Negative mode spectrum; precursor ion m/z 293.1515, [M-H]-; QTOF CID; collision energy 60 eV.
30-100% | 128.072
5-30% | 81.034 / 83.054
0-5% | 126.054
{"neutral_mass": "294.1580", "candidate_formulas": "C15H28ClFS (+1.2 ppm), C15H22N2O4 (+2.8 ppm), C13H19FN6O (-5.6 ppm), C9H23N6O3P (+6.3 ppm), C8H19FN8O3 (+8.0 ppm); 22 CHNOPSFCl formulas within 10 ppm", "formula": "C15H22N2O4", "fragments": "128.072 C6H10NO2-, 126.054 C6H8NO2-, 81.034 C5H5O-", "groups": "carboxylic acid, amide, pyrrolidine", "smiles": "CCc1noc(CC)c1CC(=O)N1CCC(C)(C(=O)O)C1"}
